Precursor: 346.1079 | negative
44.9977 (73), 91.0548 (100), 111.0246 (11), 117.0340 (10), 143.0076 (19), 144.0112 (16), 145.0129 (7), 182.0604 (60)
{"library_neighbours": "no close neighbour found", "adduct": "[M+HCOO]-", "candidate_formulas": "C10H21F2N3OS2 (+1.0 ppm), C12H25ClFNS2 (-1.3 ppm), C20H15NO2 (-1.9 ppm), C7H20ClN7O2S (+3.1 ppm); 19 CHNOPSFCl formulas within 5 ppm", "formula": "C20H15NO2", "precursor_ion": "C21H16NO4-", "groups": "amide; benzene ring; furan", "smiles": "O=C(Cc1ccccc1)Nc1ccc2c(c1)oc1ccccc12", "instrument": "Orbitrap ID-X", "collision_energy": "60% (normalized)"}
